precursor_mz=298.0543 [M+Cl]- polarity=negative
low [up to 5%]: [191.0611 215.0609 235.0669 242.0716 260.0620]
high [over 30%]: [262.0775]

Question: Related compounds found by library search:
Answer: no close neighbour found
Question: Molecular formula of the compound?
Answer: C16H10FN3
Question: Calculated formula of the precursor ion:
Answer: C16H10ClFN3-
Question: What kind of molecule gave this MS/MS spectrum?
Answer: Pyridoindoles
Question: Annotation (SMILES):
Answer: Fc1ccc(-c2ccc3c(c2)[nH]c2ccncc23)cn1
Question: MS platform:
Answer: Orbitrap ID-X, MSn scans merged into one pseudo-MS2
Question: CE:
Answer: stepped or merged NCE 15/20/40/60
